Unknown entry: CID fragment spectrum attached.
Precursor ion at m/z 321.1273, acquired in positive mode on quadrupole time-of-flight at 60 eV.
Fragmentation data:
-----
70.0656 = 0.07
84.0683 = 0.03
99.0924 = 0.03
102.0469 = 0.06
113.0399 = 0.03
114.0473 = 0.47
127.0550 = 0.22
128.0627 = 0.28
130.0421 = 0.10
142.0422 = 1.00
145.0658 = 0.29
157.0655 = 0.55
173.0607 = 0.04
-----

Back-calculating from [M+H]+, 321.1273 - 1.0073 yields a neutral mass of 320.1200 Da.
How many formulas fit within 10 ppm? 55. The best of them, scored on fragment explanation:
C16H18ClFN4 -1.2 ppm, 100%
C16H20N2O3S +1.7 ppm, 100%
C13H18F2N2O5 +5.1 ppm, 100%
C14H17FN6S -6.0 ppm, 100%
Fragments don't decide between C16H20N2O3S and C16H18ClFN4 here. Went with C16H20N2O3S (+1.7 ppm, RDBE 8).
Fragment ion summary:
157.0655 C11H9O+, loss of C5H12N2O2S
145.0658 C10H9O+, loss of C6H12N2O2S
142.0422 C10H6O+, loss of C6H15N2O2S
128.0627 C10H8+, loss of C6H13N2O3S
127.0550 C10H7+, loss of C6H14N2O3S
114.0473 C9H6+, loss of C7H15N2O3S
70.0656 C4H8N+, loss of C12H13NO3S
Putative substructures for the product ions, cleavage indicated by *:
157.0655 *c1ccc2cc(OC)ccc2c1
145.0658 *Oc1ccc2cc(*)ccc2c1
142.0422 *Oc1ccc2cc(*)ccc2c1
128.0627 *c1ccc2cc(*)ccc2c1
The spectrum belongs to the C16H20N2O3S compound COc1ccc2cc(S(=O)(=O)N3CCN(C)CC3)ccc2c1.
